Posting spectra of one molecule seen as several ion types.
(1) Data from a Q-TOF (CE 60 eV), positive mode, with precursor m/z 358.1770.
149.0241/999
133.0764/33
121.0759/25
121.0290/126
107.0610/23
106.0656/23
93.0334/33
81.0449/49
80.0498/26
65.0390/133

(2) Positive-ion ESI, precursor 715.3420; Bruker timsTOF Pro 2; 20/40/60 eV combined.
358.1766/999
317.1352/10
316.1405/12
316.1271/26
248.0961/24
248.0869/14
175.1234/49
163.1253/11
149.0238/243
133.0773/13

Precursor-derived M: 357.1697 from 358.1770 as [M+H]+; 357.1674 from 715.3420 as [2M+H]+.
MolecularFormula: C19H23N3O4. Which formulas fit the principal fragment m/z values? from the [2M+H]+ precursor, 358.1766 C19H24N3O4+, 175.1234 C11H15N2+, 149.0238 C8H5O3+. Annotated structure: CC(C)n1cc(C2CN(C(=O)c3cccc4c3OCO4)CC2CO)cn1.
